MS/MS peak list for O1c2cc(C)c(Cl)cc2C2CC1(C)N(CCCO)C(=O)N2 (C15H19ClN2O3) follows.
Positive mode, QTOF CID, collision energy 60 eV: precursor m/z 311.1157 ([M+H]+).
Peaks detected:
ABUNDANT (30-100%): 193.042 | LESS ABUNDANT (5-30%): 115.054,125.015,128.062,129.070,130.078,157.065,158.073,192.034 | LOW ABUNDANCE (0-5%): 89.039,116.050,117.058,127.055,178.019
